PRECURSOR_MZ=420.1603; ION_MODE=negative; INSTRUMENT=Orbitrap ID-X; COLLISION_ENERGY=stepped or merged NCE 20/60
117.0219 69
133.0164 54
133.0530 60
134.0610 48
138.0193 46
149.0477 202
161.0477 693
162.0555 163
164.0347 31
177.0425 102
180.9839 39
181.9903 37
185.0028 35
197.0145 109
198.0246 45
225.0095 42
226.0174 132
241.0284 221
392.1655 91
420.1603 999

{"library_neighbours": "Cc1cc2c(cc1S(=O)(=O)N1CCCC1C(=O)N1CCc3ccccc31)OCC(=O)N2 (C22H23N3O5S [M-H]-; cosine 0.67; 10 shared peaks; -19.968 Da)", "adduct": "[M-H]-", "formula": "C20H27N3O5S", "fragments": "241.0284 C9H9N2O4S-; 161.0477 C9H7NO2-; 149.0477 C8H7NO2-", "smiles": "CC1Oc2ccc(S(=O)(=O)N3CCC(C(=O)NC4CCCC4)CC3)cc2NC1=O"}
